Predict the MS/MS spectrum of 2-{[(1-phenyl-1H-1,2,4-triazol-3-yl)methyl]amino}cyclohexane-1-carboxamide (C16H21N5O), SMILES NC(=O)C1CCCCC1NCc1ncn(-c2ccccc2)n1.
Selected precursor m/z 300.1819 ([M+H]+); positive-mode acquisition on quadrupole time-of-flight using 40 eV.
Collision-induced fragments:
abundant (over 30%) | 81.070 [C6H9+],103.054,109.065 [C7H9O+],158.072 [C9H8N3+]
less abundant (5 to 30%) | 77.039 [C6H5+],79.055 [C6H7+],131.061
low abundance (up to 5%) | 173.082 [C9H9N4+]
